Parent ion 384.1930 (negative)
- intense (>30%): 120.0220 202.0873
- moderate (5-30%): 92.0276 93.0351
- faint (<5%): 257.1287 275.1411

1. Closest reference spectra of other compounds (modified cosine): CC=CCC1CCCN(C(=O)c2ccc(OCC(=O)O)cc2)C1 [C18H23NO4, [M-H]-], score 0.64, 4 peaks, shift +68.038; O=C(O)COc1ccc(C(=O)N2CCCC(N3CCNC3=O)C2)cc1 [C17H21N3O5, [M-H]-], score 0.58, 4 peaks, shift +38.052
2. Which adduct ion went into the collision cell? [M-H]-
3. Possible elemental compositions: C12H29FN7O4P (0.0 ppm), C21H27N3O4 (+0.3 ppm), C21H33ClFNS (-0.9 ppm), C16H36ClN3OS2 (+3.7 ppm), C21H30ClF2NO (+4.9 ppm); 62 CHNOPSFCl formulas within 10 ppm
4. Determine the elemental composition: C21H27N3O4
5. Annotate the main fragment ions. 275.1411 C15H19N2O3-, 202.0873 C12H12NO2-, 93.0351 C6H5O-
6. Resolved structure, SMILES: CCNC(=O)C1(NC(=O)c2ccc(OCc3c(C)noc3C)cc2)CCCC1
7. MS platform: Bruker timsTOF Pro 2
8. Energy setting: 40 eV
9. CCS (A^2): 206.5
